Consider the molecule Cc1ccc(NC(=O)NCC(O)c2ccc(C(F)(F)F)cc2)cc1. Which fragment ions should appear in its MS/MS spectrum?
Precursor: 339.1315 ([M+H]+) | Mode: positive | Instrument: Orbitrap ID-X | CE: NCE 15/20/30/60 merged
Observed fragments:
[106.0651 6]|[119.0729 8]|[121.0448 5]|[141.0510 15]|[148.0557 28]|[168.0620 27]|[171.0418 3]|[188.0681 100]|[206.0790 7]|[321.1212 45]|[339.1314 10]
